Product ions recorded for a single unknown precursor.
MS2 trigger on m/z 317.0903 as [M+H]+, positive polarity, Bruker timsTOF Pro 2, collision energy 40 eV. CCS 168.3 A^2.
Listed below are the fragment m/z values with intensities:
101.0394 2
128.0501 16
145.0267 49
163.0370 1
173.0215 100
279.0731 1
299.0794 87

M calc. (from [M+H]+): 317.0903 - 1.0073 = 316.0830 Da
Of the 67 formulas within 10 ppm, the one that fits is C17H11F3N2O (+2.1 ppm, RDBE 12).
Main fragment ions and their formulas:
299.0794 C17H10F3N2+, loss of water (H2O)
173.0215 C8H4F3O+, loss of C9H8N2
145.0267 C7H4F3+, loss of C10H8N2O
With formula C17H11F3N2O, the structure that explains the spectrum is O=C(Nc1cccc2cccnc12)c1cccc(C(F)(F)F)c1.
